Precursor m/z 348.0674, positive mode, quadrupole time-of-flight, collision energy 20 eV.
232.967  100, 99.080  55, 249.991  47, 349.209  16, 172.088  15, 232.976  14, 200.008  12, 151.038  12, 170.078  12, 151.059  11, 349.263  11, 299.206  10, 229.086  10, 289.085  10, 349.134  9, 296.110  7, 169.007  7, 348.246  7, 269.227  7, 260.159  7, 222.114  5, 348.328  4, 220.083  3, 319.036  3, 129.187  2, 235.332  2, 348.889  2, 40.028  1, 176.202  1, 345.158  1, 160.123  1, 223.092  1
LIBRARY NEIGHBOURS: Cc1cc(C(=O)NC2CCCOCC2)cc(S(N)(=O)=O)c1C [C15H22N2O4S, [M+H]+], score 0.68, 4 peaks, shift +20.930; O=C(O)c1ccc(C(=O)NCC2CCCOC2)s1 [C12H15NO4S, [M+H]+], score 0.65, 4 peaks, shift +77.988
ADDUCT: [M+H]+
NEUTRAL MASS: 347.0594
CANDIDATE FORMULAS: C10H19FNO7PS (-0.8 ppm), C21H6FN5 (-1.7 ppm), C14H18ClNO5S (+2.0 ppm), C23H9NO3 (+5.4 ppm), C10H11ClF5N5O (+8.3 ppm); 104 CHNOPSFCl formulas within 10 ppm
FORMULA: C14H18ClNO5S
FRAGMENTS: 232.967 C8H6ClO4S+; 99.080 C6H11O+
SMILES: CC1(NS(=O)(=O)c2cc3c(cc2Cl)OCCO3)CCCOC1
